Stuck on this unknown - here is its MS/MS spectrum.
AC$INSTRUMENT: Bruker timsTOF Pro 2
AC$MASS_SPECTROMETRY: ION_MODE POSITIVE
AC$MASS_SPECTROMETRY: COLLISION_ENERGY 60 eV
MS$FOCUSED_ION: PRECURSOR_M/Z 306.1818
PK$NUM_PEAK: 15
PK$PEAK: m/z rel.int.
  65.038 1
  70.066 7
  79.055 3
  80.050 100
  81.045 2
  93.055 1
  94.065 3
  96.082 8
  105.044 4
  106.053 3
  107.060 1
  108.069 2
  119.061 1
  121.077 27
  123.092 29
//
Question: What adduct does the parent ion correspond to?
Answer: [M+H]+
Question: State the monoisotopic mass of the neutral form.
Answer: 305.1739
Question: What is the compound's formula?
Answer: C16H23N3O3
Question: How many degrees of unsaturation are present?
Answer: 7
Question: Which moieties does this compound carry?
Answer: carboxylic acid, amide, piperidine
Question: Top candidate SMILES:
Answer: Cc1nc(C)c(C(=O)N2CCCC(CCC(=O)O)C2)nc1C
